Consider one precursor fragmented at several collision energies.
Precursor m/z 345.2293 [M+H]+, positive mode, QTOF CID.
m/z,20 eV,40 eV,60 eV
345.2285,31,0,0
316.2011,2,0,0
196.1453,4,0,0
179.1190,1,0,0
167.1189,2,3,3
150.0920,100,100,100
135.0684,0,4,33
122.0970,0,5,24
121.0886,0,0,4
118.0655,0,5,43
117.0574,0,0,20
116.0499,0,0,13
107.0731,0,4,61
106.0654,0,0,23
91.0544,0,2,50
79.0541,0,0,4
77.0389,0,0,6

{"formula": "C19H28N4O2", "smiles": "c1c(OC)nc(C)c(CNCC2CCCOC2c2ccnn2C)c1C"}
